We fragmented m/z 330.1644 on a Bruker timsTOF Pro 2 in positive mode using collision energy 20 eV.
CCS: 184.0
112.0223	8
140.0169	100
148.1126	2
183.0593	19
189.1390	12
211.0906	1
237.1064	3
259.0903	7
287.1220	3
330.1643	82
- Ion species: [M+H]+
- Possible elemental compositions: C15H21F6N (-2.1 ppm), C18H23N3OS (+2.9 ppm), C10H27N5O3S2 (+4.8 ppm), C17H22F3NO2 (-9.5 ppm), C12H28NO7P (-9.8 ppm); 40 CHNOPSFCl formulas within 10 ppm
- what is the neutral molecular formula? C18H23N3OS
- Resolved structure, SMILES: N1(c2ccccc2)CCN(C(=O)c2cnc(CC)s2)C(CC)C1
- What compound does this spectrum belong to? 2-ethyl-1-(2-ethyl-1,3-thiazole-5-carbonyl)-4-phenylpiperazine
